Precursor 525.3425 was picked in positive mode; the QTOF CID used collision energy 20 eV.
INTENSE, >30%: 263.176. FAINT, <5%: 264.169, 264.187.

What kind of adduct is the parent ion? [2M+H]+
Give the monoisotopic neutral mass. 262.1681
Identify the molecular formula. C15H22N2O2
How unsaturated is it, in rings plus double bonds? 6
